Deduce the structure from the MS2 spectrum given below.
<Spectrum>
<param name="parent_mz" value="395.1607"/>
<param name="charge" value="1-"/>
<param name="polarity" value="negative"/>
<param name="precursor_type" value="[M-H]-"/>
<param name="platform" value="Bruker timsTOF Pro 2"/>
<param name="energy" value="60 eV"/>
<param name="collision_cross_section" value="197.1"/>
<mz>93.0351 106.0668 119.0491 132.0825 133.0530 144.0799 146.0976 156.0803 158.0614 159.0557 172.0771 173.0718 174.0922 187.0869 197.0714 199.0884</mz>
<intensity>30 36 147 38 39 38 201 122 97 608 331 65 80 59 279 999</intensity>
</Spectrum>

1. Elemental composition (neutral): C22H24N2O5
2. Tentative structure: Cc1ccc(N2CCCC2=O)c(C(=O)NCCc2ccc(OCC(=O)O)cc2)c1
